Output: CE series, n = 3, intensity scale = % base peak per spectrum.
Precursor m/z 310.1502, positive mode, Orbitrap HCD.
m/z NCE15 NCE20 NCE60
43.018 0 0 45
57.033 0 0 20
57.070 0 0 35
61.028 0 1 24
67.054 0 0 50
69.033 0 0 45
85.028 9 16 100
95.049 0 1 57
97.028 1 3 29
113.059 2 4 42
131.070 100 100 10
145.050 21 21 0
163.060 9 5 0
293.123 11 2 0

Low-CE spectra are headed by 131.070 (C6H11O3+); high-CE spectra are headed by 85.028 (C4H5O2+).
1. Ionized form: [M+NH4]+
2. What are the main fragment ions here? 293.123 C12H21O8+; 145.050 C6H9O4+; 131.070 C6H11O3+; 113.059 C6H9O2+; 97.028 C5H5O2+; 95.049 C6H7O+; 85.028 C4H5O2+; 69.033 C4H5O+
3. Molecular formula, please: C12H20O8
4. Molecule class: Lipids and lipid-like molecules > Fatty Acyls > Fatty acyl glycosides
5. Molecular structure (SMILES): CC1(C)COC(=O)C1OC1OC(CO)C(O)C(O)C1O
6. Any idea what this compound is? Pantoyl lactone glucoside
7. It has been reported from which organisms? Lygodium japonicum
